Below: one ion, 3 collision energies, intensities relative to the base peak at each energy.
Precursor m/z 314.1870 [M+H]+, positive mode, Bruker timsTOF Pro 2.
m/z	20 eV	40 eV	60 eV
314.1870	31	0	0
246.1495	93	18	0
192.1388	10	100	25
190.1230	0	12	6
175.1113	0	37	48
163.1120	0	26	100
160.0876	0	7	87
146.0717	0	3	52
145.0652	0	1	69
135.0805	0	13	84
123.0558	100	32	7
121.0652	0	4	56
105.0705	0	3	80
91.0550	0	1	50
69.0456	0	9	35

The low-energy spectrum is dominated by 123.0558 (C6H7N2O+), the high-energy spectrum by 163.1120 (C11H15O+).
Fragments: 246.1495 C15H20NO2+; 192.1388 C12H18NO+; 190.1230 C12H16NO+; 175.1113 C12H15O+; 163.1120 C11H15O+; 160.0876 C9H10N3+; 146.0717 C8H8N3+; 145.0652 C10H9O+
Formula: C18H23N3O2
Smiles: COc1ccc2c(c1)C(C)CN(C(=O)CCn1cccn1)CC2
Name: 1-(8-methoxy-1-methyl-2,3,4,5-tetrahydro-1H-3-benzazepin-3-yl)-3-(1H-pyrazol-1-yl)propan-1-one
